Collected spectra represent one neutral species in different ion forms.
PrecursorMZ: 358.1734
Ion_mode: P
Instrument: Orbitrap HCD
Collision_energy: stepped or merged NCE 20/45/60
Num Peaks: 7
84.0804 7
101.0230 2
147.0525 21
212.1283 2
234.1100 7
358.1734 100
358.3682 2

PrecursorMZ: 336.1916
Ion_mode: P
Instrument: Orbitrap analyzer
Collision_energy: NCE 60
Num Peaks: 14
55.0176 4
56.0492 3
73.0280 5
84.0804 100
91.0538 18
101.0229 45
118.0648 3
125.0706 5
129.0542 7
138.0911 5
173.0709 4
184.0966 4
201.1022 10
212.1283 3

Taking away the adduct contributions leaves 335.1842 from 358.1734 as [M+Na]+, 335.1843 from 336.1916 as [M+H]+.
Q: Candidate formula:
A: C17H25N3O4
Q: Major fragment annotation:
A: from the [M+H]+ precursor, 129.0542 C6H9O3+, 125.0706 C6H9N2O+, 101.0229 C4H5O3+, 84.0804 C5H10N+, 73.0280 C3H5O2+
Q: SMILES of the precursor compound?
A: C(=O)(CCC(=O)N1CCCC(Oc2nc(C)cc(C)n2)C1)OCC
